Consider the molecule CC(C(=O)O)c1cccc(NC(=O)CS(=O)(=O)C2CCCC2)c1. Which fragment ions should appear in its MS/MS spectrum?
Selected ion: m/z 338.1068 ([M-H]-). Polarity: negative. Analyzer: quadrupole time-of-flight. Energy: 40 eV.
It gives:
(63.9630,63)
(78.9870,1000)
(120.0806,36)
(133.0325,43)
(146.0607,573)
(147.0485,222)
(173.0280,174)
Collision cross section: 182.2
